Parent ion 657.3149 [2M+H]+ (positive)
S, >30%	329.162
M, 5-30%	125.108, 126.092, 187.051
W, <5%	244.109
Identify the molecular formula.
C17H20N4O3
Assigned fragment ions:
329.162 C17H21N4O3+, 244.109 C13H14N3O2+, 187.051 C10H7N2O2+, 126.092 C7H12NO+, 125.108 C7H13N2+
Propose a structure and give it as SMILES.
Cc1nc2cc(C(=O)NC(C)CN3CCCC3=O)ccc2c(=O)[nH]1
What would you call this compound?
2-methyl-4-oxo-N-[1-(2-oxopyrrolidin-1-yl)propan-2-yl]-3,4-dihydroquinazoline-7-carboxamide
MS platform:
Bruker timsTOF Pro 2
Collision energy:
20/40/60 eV combined
CCS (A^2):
240.8
